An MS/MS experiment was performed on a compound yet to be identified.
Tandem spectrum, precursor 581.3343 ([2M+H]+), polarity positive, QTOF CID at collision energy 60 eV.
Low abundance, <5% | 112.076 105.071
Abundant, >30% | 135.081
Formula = C16H22N2O3
Smiles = COc1cc(C)cc(CNC(=O)C2CC(C)CC(=O)N2)c1
